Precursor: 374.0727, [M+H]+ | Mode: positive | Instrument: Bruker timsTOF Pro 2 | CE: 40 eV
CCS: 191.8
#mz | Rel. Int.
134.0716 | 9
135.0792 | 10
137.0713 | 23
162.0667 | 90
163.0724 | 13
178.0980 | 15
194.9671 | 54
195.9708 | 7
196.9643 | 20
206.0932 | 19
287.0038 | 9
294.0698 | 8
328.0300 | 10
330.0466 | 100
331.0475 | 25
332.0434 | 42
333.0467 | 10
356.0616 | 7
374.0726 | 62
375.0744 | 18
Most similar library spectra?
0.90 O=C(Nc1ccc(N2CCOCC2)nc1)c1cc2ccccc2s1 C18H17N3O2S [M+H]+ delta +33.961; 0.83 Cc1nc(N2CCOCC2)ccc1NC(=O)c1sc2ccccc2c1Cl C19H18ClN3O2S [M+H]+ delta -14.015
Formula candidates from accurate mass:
C10H18Cl2FN7OS (-0.1 ppm), C18H16ClN3O2S (+0.7 ppm), C14H17ClF4NO2P (+8.8 ppm); 148 CHNOPSFCl formulas within 10 ppm
Give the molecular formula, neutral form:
C18H16ClN3O2S
Major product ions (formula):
330.0466 C16H13ClN3OS+; 194.9671 C9H4ClOS+; 162.0667 C8H8N3O+
Write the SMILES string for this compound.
O1CCN(c2ccc(NC(=O)c3sc4ccccc4c3Cl)cn2)CC1
